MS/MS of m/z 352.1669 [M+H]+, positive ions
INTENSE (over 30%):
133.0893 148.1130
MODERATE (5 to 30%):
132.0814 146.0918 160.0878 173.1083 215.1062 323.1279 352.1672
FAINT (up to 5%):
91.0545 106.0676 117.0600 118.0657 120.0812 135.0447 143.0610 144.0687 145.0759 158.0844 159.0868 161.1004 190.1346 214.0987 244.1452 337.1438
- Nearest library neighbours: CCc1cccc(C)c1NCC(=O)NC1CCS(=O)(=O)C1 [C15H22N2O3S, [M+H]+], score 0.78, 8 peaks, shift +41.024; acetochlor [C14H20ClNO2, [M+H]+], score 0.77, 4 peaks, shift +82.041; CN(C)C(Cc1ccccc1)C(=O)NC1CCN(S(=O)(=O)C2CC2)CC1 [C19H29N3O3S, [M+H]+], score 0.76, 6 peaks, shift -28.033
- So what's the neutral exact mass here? 351.1583
- Assigned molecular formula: C20H21N3O3
- MS2 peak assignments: 323.1279 C18H17N3O3+; 148.1130 C10H14N+; 133.0893 C9H11N+
- Predicted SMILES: c1ccc2c(c1)OC(c1nc(CNc3c(C)cccc3CC)no1)CO2
- Instrument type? Bruker timsTOF Pro 2
- Which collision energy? 20/40/60 eV combined
- CCS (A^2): 182.0
